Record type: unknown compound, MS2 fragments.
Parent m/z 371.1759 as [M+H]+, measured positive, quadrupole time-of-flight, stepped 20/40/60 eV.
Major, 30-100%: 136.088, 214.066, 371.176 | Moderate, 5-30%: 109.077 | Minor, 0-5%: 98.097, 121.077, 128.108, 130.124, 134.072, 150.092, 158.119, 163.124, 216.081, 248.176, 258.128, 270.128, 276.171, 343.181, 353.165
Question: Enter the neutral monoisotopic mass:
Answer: 370.1675
Question: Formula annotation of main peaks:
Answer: 136.088 C7H10N3+, 134.072 C7H8N3+, 109.077 C6H9N2+
Question: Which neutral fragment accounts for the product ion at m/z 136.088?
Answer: C9H17NO4S
Question: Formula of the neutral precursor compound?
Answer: C16H26N4O4S
Question: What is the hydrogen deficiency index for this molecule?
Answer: 6
Question: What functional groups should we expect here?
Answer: amide; sulfonamide; pyrazole
Question: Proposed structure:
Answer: Cn1ncc2c1CCN(S(C)(=O)=O)C2C(=O)N1CCCOC(C)(C)C1
